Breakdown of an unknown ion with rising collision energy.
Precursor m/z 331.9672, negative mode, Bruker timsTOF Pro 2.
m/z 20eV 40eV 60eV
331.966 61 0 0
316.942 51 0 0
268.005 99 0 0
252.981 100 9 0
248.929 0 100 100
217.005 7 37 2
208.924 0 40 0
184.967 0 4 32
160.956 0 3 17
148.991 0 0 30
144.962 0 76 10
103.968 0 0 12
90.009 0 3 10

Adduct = [M-H]-
Fragments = 316.942 C10H5Cl2N3O3S-; 208.924 C6H3Cl2O2S-; 144.962 C6H3Cl2-; 90.009 C4N3-
Formula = C11H9Cl2N3O3S
Smiles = COc1cnc(NS(=O)(=O)c2cccc(Cl)c2Cl)nc1
Name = 2,3-dichloro-N-(5-methoxypyrimidin-2-yl)benzene-1-sulfonamide
